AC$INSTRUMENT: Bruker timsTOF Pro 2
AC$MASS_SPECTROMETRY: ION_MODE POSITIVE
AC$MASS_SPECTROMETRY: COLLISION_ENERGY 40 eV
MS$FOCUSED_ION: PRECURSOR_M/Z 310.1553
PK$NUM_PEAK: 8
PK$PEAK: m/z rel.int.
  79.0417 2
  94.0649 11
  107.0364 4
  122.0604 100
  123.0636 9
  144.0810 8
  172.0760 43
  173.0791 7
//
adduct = [M+H]+
formula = C18H19N3O2
fragments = 172.0760 C11H10NO+, 122.0604 C7H8NO+, 94.0649 C6H8N+
groups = amide, benzene ring, pyridine
name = 2-ethyl-N-[(1-methyl-2-oxo-1,2-dihydroquinolin-3-yl)methyl]-1H-pyrrole-3-carboxamide
smiles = CCc1[nH]ccc1C(=O)NCc1cc2ccccc2n(C)c1=O
